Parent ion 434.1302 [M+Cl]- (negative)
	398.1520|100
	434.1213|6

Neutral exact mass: 399.1608
Top-ranked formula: C22H18FN7
Fragmentation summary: 398.1520 C22H17FN7-
In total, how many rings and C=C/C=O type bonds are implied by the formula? 17
What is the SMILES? Cc1cccc(-c2[nH]c(CNc3ccccc3F)nc2-c2ccc3ncnn3c2)n1
Name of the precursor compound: vactosertib
Instrument: Orbitrap ID-X
Collision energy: 15% (normalized)
